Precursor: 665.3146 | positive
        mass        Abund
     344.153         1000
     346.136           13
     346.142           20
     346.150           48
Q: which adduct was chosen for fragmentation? [2M+Na]+
Enter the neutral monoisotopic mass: 321.1623
Formula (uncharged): C15H23N5OS
Instrument: Bruker timsTOF Pro 2
Collision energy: 20 eV
CCS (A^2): 265.8
